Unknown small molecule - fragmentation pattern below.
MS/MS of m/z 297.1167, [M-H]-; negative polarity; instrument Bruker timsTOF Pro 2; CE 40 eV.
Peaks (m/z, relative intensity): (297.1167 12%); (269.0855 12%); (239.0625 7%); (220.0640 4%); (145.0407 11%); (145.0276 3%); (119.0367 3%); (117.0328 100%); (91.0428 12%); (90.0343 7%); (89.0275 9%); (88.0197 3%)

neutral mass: 298.1230
fragments: 269.0855 C14H10FN4O-
neutral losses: C2H4 (ethylene) to 269.0855
formula: C16H15FN4O
groups: amide, benzene ring, aryl fluoride
smiles: c1cc(F)cc(CN(CC)C(=O)c2cccc3nn[nH]c23)c1
